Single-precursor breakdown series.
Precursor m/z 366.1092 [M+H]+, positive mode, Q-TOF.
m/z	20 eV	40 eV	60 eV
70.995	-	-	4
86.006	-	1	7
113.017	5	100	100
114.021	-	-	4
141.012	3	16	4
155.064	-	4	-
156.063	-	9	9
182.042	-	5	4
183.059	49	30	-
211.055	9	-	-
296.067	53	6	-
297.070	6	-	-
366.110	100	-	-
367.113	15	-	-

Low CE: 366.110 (C17H18F2N3O2S+) most intense. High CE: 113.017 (C4H5N2S+) most intense.
1. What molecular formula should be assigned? C17H17F2N3O2S
2. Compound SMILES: CC(C)C(=O)Nc1nc(CC(=O)N2CCc3c(F)cc(F)cc32)cs1
